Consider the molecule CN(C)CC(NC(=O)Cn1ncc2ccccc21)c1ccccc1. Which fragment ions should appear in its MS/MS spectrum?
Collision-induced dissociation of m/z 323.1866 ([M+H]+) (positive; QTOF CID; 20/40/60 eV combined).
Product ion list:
{"mass_to_charge": [103.055,131.061,132.081,133.089,148.113,278.129,323.187],
 "rel": [42,83,26,56,100,82,67]}
